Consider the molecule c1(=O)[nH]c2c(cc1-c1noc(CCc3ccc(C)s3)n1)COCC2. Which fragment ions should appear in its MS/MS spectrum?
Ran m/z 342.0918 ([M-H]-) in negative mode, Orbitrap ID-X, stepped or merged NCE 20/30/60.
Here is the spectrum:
ions = {41.998: (5, "CNO-"), 119.025: 3, 133.040: 4, 160.051: (83, "C8H6N3O-"), 190.062: (100, "C9H8N3O2-"), 342.091: (24, "C17H16N3O3S-")}
